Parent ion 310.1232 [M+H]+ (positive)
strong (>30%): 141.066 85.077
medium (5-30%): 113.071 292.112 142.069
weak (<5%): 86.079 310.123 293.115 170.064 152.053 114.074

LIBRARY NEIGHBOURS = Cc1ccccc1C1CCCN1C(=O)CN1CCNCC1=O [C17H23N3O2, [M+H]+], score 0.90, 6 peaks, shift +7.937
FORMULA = C14H19N3O3S
RDBE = 7
GROUPS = amide, lactam, secondary amine, piperazine, morpholine, thiophene
SMILES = O=C1CNCCN1CC(=O)N1CCOC(c2cccs2)C1
INSTRUMENT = Bruker timsTOF Pro 2
COLLISION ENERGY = 20/40/60 eV combined
CCS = 168.7
